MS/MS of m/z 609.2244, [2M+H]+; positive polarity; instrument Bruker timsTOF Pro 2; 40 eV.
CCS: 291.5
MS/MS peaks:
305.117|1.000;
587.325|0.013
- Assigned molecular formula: C15H17ClN4O
- Exercise: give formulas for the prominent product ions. 305.117 C15H18ClN4O+
